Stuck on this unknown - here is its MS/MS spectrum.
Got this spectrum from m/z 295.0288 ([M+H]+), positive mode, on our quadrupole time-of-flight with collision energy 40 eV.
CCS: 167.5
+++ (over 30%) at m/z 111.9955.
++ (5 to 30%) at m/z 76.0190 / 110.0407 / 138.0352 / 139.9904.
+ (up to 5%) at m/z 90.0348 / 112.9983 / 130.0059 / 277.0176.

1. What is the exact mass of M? 294.0207
2. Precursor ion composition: C13H9ClFN2O3+
3. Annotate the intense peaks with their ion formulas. 277.0176 C13H7ClFN2O2+; 138.0352 C7H5FNO+; 110.0407 C6H5FN+
4. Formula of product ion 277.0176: C13H7ClFN2O2+
5. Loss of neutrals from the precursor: H2O (water) to 277.0176
6. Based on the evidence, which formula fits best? C13H8ClFN2O3
7. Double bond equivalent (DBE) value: 10
8. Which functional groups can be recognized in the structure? carboxylic acid, amide, benzene ring, pyridine, aryl fluoride, aryl chloride
9. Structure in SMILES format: O=C(O)c1ccc(F)c(NC(=O)c2ccc(Cl)cn2)c1
